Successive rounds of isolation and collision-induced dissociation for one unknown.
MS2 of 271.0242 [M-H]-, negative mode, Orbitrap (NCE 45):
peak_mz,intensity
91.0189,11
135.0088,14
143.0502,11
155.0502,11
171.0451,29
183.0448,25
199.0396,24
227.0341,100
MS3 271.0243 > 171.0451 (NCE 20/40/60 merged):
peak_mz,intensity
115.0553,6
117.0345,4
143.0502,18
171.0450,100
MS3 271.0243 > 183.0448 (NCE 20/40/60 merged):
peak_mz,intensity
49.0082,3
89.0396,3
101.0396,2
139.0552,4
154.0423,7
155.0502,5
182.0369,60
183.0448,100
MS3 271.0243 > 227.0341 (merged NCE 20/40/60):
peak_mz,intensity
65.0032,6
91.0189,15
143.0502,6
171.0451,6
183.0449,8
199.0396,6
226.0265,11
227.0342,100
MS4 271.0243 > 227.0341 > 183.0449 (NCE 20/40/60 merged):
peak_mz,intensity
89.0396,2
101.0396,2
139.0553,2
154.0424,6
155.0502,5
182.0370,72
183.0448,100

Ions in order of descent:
C14H7O6- -(C2O4)-> C12H7O2-
C14H7O6- -(CO2)-> C13H7O4- -(CO2)-> C12H7O2-
{"formula": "C14H8O6", "class": "1-benzopyrans", "smiles": "O=C(O)c1cc(O)c2c(=O)c3cc(O)ccc3oc2c1"}
